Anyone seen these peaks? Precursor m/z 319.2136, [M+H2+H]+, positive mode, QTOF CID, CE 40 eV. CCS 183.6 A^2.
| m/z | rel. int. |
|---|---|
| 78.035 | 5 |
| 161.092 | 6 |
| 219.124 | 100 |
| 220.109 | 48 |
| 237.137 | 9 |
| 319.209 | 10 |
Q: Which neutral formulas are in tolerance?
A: C8H26FN8O2P (+2.0 ppm), C17H24N4O2 (+2.4 ppm), C12H25ClN8 (+5.1 ppm), C14H28N4O2S (-8.3 ppm); 18 CHNOPSFCl formulas within 10 ppm
Q: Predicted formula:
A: C17H24N4O2
Q: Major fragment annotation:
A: 219.124 C11H15N4O+; 78.035 C5H4N+
Q: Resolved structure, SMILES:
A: Cc1ccc(NC(=O)N2CCCN(C(=O)C3CC3)CC2)c(C)n1
